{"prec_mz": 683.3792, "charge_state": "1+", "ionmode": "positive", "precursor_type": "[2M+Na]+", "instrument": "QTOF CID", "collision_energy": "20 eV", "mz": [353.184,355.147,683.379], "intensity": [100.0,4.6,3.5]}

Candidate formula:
C19H26N2O3
